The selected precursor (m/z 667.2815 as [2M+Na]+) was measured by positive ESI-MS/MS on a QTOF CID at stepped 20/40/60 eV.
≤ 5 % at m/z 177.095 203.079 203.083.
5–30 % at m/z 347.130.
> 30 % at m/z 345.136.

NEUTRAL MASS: 322.1463
FORMULA: C15H22N4O2S
SMILES: N(CC1CC(=O)N(C2CC2)C1)C(=O)NCc1csc(CC)n1
